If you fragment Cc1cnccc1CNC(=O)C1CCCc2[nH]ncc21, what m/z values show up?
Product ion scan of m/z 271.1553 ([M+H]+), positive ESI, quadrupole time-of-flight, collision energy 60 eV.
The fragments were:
No.	peak_mz	Intensity	assignment
1	77.039	41	C6H5+
2	80.050	18	C5H6N+
3	81.045	12	C4H5N2+
4	93.058	15	C6H7N+
5	94.066	91	C6H8N+
6	106.066	45	C7H8N+
7	107.071	51
8	121.076	100	C7H9N2+
Ion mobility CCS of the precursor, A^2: 169.8
